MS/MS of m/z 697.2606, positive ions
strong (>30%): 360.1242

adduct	[2M+Na]+
formula	C15H17F2N5O2
instrument	Bruker timsTOF Pro 2
collision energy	stepped 20/40/60 eV
ccs	249.8
